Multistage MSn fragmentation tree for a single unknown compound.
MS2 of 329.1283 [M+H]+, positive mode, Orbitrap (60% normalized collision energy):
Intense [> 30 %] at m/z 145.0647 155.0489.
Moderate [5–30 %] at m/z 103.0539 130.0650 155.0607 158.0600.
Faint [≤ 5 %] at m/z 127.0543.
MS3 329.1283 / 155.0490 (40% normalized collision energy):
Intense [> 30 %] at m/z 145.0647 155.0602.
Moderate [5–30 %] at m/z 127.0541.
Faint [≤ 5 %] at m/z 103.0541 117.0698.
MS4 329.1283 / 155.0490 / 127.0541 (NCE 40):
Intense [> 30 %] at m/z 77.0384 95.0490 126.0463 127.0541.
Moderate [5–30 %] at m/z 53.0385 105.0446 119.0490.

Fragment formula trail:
C21H17N2O2+, minus C10H10N2O gives C11H7O+, minus CO gives C10H7+
1. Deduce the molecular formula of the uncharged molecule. C21H16N2O2
2. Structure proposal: O=C(NCc1cncc(-c2ccco2)c1)c1cccc2ccccc12
